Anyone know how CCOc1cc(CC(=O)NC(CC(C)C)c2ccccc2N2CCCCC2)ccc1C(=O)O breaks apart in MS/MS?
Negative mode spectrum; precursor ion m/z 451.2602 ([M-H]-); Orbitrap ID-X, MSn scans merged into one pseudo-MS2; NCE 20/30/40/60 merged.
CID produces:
- Large [> 30 %]: 107.050 [C7H7O-]
- Medium [5–30 %]: 92.026 [C6H4O-],106.042 [C7H6O-],135.081 [C9H11O-],379.238 [C24H31N2O2-]
- Small [≤ 5 %]: 65.039 [C5H5-],121.029 [C7H5O2-],407.269 [C26H35N2O2-]
